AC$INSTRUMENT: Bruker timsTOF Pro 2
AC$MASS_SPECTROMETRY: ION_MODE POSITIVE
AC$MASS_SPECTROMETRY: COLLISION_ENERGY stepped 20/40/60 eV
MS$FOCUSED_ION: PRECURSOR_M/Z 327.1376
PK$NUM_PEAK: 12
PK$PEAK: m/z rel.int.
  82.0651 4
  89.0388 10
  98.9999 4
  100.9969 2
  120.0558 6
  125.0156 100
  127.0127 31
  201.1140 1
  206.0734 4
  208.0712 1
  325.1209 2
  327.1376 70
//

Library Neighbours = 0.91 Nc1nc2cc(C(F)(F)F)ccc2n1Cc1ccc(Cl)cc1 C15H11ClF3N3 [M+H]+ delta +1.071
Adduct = [M+H]+
Candidate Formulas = C18H19ClN4 (+1.5 ppm), C17H24Cl2N2 (-4.1 ppm), C20H19FO3 (-4.6 ppm), C15H25ClF2OS (+6.3 ppm), C11H18N8O2S (+9.1 ppm); 53 CHNOPSFCl formulas within 10 ppm
Formula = C18H19ClN4
Diagnostic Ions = 125.0156 = chlorobenzyl
Smiles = Clc1ccc(CN2CCC(c3nnc4ccccn34)CC2)cc1
